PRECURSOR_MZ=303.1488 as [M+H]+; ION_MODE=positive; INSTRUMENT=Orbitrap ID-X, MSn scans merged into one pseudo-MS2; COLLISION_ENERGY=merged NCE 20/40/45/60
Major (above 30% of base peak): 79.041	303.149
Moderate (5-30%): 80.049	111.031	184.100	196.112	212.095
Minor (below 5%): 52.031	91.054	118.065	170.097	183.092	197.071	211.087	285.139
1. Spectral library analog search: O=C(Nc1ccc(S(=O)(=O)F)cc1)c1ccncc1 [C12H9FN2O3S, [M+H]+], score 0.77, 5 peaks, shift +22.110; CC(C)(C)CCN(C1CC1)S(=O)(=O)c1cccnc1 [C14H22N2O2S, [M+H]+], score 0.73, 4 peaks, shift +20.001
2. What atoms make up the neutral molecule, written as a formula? C20H18N2O
3. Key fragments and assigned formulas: 212.095 C13H12N2O+, 80.049 C5H6N+, 79.041 C5H5N+
4. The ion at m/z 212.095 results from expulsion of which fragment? C7H7
5. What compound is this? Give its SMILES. Cc1ccc(N(Cc2ccccc2)C(=O)c2ccncc2)cc1
6. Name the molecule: N-benzyl-N-(4-methylphenyl)pyridine-4-carboxamide
